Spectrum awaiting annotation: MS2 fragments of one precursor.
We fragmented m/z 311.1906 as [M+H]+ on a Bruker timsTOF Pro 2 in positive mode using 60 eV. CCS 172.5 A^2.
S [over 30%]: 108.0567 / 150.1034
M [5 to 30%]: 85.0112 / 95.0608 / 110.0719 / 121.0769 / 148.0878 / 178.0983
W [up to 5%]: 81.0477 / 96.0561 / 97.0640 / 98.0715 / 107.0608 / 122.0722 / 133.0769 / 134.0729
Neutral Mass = 310.1827
Precursor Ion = C15H27N4OS+
Formula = C15H26N4OS
Groups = lactam, tertiary amine, thioether, pyrazole
Smiles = CCN(CC)CCSC1CCCN(c2cnn(C)c2)C1=O
Name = 3-{[2-(diethylamino)ethyl]sulfanyl}-1-(1-methyl-1H-pyrazol-4-yl)piperidin-2-one
